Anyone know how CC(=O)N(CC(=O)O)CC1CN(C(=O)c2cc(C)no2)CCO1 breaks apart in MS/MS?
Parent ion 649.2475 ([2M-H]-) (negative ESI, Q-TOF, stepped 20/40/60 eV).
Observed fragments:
{"peaks": {"324.1210": 1000, "282.1096": 282, "126.0201": 25}}
